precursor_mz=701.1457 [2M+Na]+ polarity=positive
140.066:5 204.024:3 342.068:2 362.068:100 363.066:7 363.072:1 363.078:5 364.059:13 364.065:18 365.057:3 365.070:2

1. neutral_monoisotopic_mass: 339.0775
2. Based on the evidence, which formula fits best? C18H14ClN3O2
3. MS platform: Bruker timsTOF Pro 2
4. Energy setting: 60 eV
5. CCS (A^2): 243.5
